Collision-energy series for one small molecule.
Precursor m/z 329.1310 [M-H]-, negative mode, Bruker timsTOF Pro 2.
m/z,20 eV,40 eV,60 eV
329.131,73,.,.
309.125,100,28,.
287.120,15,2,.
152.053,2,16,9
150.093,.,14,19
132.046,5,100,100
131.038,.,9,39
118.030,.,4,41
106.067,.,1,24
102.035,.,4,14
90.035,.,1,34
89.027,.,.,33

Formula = C18H19FN2O3
Name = 3-acetamido-N-[3-(ethoxymethyl)phenyl]-4-fluorobenzamide
Smiles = CCOCc1cccc(NC(=O)c2ccc(F)c(NC(C)=O)c2)c1
